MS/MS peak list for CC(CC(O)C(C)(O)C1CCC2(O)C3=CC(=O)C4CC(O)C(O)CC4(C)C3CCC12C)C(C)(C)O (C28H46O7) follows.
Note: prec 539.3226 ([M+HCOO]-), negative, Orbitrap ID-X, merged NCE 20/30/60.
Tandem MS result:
[44.9979,39.6%] [85.0293,18.1%] [C4H5O2-] [85.0657,16.3%] [C5H9O-] [97.0656,100.0%] [C6H9O-] [129.0921,11.5%] [C7H13O2-] [173.1180,81.3%] [C9H17O3-] [319.1895,27.2%] [C19H27O4-] [493.3158,56.1%] [C28H45O7-] [539.3245,18.6%]
